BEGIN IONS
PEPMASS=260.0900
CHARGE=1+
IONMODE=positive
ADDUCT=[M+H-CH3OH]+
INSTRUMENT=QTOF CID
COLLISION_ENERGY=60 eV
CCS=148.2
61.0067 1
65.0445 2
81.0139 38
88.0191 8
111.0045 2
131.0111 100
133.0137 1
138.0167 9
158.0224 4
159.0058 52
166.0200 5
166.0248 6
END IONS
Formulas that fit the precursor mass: C13H16F3NO3 (+2.4 ppm), C7H17F3N5O2P (+6.0 ppm), C11H13F4N5 (-6.1 ppm), C7H19ClFN5O4 (-6.9 ppm), C8H19F2N3O4S (+8.6 ppm); 30 CHNOPSFCl formulas within 10 ppm
Molecular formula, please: C13H16F3NO3
Top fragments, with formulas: 159.0058 C7H2F3O+, 158.0224 C7H3F3N+, 131.0111 C6H2F3+
Detected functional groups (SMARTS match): amide; alcohol; methoxy; benzene ring; aryl fluoride
Record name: 2,4,5-trifluoro-N-(4-hydroxy-1-methoxy-2-methylbutan-2-yl)benzamide
Structure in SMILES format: COCC(C)(CCO)NC(=O)c1cc(F)c(F)cc1F
